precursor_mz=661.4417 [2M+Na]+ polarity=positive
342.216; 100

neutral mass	319.2260
formula	C18H29N3O2
instrument	Bruker timsTOF Pro 2
collision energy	20/40/60 eV combined
ccs	258.1
